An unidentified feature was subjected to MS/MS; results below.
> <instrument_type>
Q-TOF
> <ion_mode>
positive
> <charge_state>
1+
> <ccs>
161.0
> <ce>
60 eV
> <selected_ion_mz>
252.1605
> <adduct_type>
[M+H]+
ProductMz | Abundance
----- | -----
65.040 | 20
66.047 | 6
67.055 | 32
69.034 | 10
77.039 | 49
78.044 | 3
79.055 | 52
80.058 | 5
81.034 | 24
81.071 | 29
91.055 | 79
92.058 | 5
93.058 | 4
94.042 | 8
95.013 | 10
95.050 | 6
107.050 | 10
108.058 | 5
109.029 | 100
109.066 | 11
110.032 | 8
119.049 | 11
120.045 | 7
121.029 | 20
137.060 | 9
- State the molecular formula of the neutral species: C14H21NO3
- Substructure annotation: amide, methoxy, furan
- What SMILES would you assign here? N(C(=O)c1occc1C(C)C)C(COC)C1CC1
